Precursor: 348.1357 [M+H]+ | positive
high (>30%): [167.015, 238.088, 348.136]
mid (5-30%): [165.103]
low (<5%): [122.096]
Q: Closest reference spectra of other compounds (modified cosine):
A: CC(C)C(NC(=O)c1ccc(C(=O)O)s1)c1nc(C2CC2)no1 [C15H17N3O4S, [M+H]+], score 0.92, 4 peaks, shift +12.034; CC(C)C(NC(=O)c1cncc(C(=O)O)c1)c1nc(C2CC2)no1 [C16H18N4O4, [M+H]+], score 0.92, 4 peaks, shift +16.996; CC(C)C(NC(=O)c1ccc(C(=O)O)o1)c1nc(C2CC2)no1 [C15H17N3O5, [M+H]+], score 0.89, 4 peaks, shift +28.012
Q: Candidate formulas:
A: C17H18FN3O4 (+0.8 ppm), C13H22F4NO3P (+3.1 ppm), C16H23ClFNO4 (-4.4 ppm), C14H18N7O2P (+7.1 ppm), C9H19F2N5O7 (+9.1 ppm); 74 CHNOPSFCl formulas within 10 ppm
Q: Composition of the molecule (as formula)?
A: C17H18FN3O4
Q: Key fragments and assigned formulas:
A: 238.088 C12H13FNO3+, 167.015 C8H4FO3+, 165.103 C9H13N2O+
Q: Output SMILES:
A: CC(C)C(NC(=O)c1ccc(C(=O)O)cc1F)c1nc(C2CC2)no1
Q: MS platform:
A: Bruker timsTOF Pro 2
Q: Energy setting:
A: 20 eV
Q: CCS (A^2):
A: 182.7
